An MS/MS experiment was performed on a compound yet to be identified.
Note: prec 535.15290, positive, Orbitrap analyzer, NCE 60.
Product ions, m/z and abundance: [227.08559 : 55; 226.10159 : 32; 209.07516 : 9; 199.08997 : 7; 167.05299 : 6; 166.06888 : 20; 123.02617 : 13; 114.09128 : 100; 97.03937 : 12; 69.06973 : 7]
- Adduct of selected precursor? [M+H]+
- Chemical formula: C20H30N4O9S2
- Common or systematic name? Sulfo-nhs-LC-biotin
- In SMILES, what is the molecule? O=C(CCCCC1SCC2NC(=O)NC21)NCCCCCC(=O)ON1C(=O)CC(S(=O)(=O)O)C1=O
